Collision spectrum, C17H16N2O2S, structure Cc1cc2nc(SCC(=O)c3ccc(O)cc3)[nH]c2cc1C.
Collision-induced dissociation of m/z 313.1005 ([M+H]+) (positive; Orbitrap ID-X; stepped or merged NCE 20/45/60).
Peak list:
313.1007 (100), 178.0559 (39), 107.0487 (30), 177.0480 (16), 163.0323 (6), 179.0637 (6), 147.0914 (6), 191.0636 (5)
